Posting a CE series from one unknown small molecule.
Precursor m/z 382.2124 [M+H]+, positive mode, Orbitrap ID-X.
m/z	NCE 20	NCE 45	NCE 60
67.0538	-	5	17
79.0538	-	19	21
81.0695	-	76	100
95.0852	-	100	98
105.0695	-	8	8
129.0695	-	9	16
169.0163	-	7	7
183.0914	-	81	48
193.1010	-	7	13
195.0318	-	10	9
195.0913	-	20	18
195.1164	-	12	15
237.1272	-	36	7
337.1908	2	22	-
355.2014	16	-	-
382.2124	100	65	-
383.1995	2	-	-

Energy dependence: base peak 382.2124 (C22H28N3O3+) at low CE -> 81.0695 (C6H9+) at high CE.
Q: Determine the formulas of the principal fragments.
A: 337.1908 C21H25N2O2+; 195.0913 C13H11N2+; 183.0914 C12H11N2+; 129.0695 C10H9+; 95.0852 C7H11+; 81.0695 C6H9+; 79.0538 C6H7+; 67.0538 C5H7+
Q: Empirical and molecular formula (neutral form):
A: C22H27N3O3
Q: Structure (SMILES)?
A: COC(=O)CC1CCC(c2ccc(-c3nc(C(N)=O)c(C)nc3C)cc2)CC1
